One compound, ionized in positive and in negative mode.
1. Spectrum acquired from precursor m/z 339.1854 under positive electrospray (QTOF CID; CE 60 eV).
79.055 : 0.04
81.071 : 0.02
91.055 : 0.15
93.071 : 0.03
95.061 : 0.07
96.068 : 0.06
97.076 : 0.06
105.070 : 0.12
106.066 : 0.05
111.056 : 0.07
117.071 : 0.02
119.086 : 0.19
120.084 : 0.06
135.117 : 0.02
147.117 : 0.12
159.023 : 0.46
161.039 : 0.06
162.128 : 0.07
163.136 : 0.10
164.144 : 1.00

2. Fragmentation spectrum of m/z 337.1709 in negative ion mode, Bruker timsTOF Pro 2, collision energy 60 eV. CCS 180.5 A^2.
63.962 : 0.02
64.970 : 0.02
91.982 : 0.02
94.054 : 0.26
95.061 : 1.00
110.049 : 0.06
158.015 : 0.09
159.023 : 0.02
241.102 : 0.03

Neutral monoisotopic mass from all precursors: 338.1781 from 339.1854 as [M+H]+; 338.1782 from 337.1709 as [M-H]-.
FORMULA	C16H26N4O2S
FRAGMENTS	from the [M+H]+ precursor, 164.144 C11H18N+; 163.136 C11H17N+; 147.117 C11H15+; 119.086 C9H11+; 105.070 C8H9+
SMILES	Cc1n[nH]c(C)c1S(=O)(=O)NCC1(N)C2CC3CC(C2)CC1C3
NAME	N-[(2-aminoadamantan-2-yl)methyl]-3,5-dimethyl-1H-pyrazole-4-sulfonamide
